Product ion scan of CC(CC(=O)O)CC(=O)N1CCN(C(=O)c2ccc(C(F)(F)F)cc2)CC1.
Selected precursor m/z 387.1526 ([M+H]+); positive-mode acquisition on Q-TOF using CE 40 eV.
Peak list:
above 30% of base peak: [173.021 [C8H4F3O+] / 242.079 [C12H11F3NO+] / 259.106 [C12H14F3N2O+] / 341.147 [C17H20F3N2O2+]]
5-30%: [101.060 [C5H9O2+] / 216.063 [C10H9F3NO+]]
below 5%: [83.049 [C5H7O+] / 145.026 [C7H4F3+] / 369.142 [C18H20F3N2O3+]]
